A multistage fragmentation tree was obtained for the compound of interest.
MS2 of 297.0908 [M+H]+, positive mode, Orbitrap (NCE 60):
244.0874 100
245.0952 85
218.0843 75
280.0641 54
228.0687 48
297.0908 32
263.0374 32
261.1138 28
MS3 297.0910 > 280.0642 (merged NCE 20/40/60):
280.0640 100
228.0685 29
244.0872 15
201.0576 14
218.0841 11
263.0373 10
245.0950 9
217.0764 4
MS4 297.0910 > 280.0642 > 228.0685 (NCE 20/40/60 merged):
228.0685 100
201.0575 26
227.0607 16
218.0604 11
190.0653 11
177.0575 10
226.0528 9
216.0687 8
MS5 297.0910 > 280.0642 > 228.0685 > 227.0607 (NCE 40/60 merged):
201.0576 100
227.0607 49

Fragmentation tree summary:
C16H14ClN4+ -(H3N)-> C16H11ClN3+ -(ClH3N)-> C16H8N2+ -(H)-> C16H7N2+
FORMULA: C16H13ClN4
SMILES: Nc1ccc(-c2cnc(N)c(-c3ccc(Cl)cc3)c2)cn1
